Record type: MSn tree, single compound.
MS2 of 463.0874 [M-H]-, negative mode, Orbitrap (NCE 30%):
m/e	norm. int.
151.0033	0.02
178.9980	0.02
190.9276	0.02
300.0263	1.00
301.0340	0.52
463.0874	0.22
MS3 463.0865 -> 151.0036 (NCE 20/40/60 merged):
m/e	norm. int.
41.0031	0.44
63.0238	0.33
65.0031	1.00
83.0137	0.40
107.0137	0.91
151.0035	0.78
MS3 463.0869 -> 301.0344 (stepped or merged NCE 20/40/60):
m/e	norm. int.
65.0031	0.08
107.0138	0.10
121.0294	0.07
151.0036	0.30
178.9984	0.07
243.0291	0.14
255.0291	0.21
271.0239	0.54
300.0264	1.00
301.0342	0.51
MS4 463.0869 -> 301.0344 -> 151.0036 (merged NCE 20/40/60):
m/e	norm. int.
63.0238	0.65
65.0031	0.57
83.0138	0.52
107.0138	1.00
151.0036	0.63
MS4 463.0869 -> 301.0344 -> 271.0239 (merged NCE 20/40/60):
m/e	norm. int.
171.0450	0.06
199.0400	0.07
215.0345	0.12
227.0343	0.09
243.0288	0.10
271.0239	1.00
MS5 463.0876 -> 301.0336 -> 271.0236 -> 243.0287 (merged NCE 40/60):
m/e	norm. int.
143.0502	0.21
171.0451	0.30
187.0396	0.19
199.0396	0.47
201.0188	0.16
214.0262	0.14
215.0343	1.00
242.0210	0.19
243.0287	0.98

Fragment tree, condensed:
C21H19O12- -(C6H10O5)-> C15H9O7- -(CH2O)-> C14H7O6- -(CO)-> C13H7O5-
Q: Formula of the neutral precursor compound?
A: C21H20O12
Q: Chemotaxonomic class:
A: Flavonoid glycosides
Q: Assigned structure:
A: O=c1c(OC2OC(CO)C(O)C(O)C2O)c(-c2ccc(O)c(O)c2)oc2cc(O)cc(O)c12
Q: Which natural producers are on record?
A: Hypericum perforatum, Malus pumila, Malus domestica and others
